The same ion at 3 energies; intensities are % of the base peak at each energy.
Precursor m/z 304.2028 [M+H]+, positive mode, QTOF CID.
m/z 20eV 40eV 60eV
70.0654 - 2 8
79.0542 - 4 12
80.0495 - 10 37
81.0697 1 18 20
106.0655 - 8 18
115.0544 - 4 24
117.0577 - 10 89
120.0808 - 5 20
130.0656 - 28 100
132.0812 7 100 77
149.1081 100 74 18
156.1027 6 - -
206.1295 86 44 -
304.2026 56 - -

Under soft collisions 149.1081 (C9H13N2+) leads; under hard collisions 130.0656 (C9H8N+) leads.
What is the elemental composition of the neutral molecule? C17H25N3O2. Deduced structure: CC(C)CCC(=O)NCC(=O)N1CCCC1c1cccnc1.
